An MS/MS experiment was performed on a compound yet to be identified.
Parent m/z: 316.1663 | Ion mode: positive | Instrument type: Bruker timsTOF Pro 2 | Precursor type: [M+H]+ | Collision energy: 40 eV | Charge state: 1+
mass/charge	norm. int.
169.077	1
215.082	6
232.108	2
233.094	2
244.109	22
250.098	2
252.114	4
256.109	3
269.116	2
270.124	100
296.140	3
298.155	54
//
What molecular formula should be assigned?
C17H21N3O3
Which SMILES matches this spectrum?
OCc1ccc(-c2cnc(N3CCCC(O)C3)nc2)cc1CO
